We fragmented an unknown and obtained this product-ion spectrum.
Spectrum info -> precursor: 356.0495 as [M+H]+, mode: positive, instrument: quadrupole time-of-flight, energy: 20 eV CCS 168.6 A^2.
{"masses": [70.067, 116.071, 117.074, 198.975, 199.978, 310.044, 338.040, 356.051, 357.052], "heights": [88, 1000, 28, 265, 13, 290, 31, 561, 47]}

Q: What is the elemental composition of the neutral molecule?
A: C15H18BrNO4
Q: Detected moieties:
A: carboxylic acid, amide, methoxy, benzene ring, pyrrolidine, aryl bromide
Q: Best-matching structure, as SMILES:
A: COc1ccc(CCC(=O)N2CCCC2C(=O)O)cc1Br
